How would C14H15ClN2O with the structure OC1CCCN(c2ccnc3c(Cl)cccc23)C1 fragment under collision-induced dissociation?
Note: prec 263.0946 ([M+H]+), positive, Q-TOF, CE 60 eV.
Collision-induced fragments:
Tall (> 30 %): [128.050, 155.062, 156.069, 163.019, 179.038, 191.038, 203.038]
Medium (5–30 %): [217.054]
